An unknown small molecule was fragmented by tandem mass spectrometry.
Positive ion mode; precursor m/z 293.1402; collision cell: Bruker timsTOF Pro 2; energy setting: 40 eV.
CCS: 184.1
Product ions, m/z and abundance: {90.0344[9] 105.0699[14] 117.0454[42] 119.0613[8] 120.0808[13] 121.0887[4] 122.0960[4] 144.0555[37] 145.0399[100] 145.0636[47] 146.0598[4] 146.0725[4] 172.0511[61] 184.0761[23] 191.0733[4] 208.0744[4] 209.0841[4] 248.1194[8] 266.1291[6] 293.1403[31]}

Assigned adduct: [M+H]+. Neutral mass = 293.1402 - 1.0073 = 292.1329 Da.
Within 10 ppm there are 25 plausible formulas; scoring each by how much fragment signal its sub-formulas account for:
C17H16N4O +1.8 ppm, 100%
C14H17FN4O2 -2.2 ppm, 99%
C10H13FN10 +7.0 ppm, 98%
C14H20N4OS -9.8 ppm, 96%
Of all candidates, C17H16N4O explains the product ions best (+1.8 ppm, RDBE 12).
Explaining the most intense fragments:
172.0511 C9H6N3O+, loss of C8H11N
146.0725 C8H8N3+, loss of C9H9NO
144.0555 C8H6N3+, loss of C9H11NO
121.0887 C8H11N+, loss of C9H6N3O
120.0808 C8H10N+, loss of C9H7N3O
105.0699 C8H9+, loss of C9H8N4O
90.0344 C6H4N+, loss of C11H13N3O
Answer: C17H16N4O, Cc1ccc(C)c(NC(=O)c2cccc(-n3cncn3)c2)c1
